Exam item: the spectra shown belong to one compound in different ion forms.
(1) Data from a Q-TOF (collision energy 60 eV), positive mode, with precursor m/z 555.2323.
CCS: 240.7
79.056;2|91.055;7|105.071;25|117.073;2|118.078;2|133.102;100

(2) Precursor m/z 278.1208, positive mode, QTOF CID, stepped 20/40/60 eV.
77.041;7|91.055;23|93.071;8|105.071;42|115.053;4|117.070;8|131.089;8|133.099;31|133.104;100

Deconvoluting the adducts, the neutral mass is 277.1125 from 555.2323 as [2M+H]+; 277.1135 from 278.1208 as [M+H]+.
FORMULA	C15H19NO2S
FRAGMENTS	from the [M+H]+ precursor, 133.099 C10H13+, 117.070 C9H9+, 105.071 C8H9+, 93.071 C7H9+, 91.055 C7H7+
SMILES	CC(C)c1ccc(CS(=O)Cc2cc(C)on2)cc1
